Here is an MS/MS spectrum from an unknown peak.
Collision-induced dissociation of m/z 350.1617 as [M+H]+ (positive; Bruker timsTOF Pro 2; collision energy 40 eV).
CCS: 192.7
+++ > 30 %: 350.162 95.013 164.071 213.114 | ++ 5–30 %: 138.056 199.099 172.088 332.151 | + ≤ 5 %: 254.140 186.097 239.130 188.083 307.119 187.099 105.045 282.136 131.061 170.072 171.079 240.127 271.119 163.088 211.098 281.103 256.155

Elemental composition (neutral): C19H19N5O2. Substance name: 4-[4-(furan-2-carbonyl)piperazin-1-yl]-6-methyl-2-(pyridin-4-yl)pyrimidine. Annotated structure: Cc1cc(N2CCN(C(=O)c3ccco3)CC2)nc(-c2ccncc2)n1.
